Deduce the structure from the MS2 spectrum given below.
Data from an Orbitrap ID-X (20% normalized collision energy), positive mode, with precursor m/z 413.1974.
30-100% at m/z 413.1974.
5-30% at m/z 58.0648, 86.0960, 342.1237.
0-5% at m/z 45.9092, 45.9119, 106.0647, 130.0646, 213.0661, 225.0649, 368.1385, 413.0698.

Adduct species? [M+H]+. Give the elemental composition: C25H24N4O2. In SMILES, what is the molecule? C1(=O)NC(=O)C(c2cn(CCCN(C)C)c3ccccc23)=C1c1c[nH]c2ccccc12. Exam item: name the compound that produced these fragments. bisindolylmaleimide i.
